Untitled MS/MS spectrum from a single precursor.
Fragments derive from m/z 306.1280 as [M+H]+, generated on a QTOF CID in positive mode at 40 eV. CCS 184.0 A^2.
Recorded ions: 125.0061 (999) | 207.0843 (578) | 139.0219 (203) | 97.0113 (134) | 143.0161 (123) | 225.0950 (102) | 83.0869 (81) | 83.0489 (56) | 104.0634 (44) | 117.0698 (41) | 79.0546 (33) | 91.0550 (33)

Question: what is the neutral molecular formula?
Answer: C15H19N3O2S
Question: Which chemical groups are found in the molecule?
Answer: benzene ring
Question: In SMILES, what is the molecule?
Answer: O=S(=O)(Cc1c[nH]nn1)c1ccc(C2CCCCC2)cc1
